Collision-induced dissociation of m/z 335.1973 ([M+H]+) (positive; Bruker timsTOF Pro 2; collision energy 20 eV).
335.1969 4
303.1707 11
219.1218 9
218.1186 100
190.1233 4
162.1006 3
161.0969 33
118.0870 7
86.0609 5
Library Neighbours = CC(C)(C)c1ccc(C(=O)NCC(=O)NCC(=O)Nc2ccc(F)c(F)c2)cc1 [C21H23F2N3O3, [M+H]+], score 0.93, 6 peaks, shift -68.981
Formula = C18H26N2O4
Fragments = 303.1707 C17H23N2O3+; 218.1186 C13H16NO2+; 161.0969 C11H13O+; 118.0870 C5H12NO2+; 86.0609 C4H8NO+
Neutral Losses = CH4O (methanol) to 303.1707
Rdbe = 7
Smiles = COC1CN(C(=O)CNC(=O)c2ccc(C(C)(C)C)cc2)CCO1
